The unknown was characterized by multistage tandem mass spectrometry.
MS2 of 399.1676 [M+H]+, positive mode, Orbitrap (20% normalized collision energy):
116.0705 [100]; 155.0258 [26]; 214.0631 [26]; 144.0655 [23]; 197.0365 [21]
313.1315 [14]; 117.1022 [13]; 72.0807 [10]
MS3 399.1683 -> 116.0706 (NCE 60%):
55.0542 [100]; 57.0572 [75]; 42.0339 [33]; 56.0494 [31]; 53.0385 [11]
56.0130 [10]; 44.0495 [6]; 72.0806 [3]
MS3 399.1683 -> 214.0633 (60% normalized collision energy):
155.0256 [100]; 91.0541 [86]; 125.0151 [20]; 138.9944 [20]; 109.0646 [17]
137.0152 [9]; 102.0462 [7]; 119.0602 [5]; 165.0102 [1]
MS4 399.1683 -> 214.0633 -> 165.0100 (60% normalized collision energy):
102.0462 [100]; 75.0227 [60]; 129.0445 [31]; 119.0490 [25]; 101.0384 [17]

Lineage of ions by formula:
C19H28ClN2O5+ -(C14H18ClNO3)-> C5H10NO2+
C19H28ClN2O5+ -(C9H15NO3)-> C10H13ClNO2+ -(CH7NO)-> C9H6ClO+
Question: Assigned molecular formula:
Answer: C19H27ClN2O5
Question: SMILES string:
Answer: COC(=O)CC(NC(=O)C(NC(=O)OC(C)C)C(C)C)c1ccc(Cl)cc1
Question: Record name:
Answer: (S,S)-Valifenalate
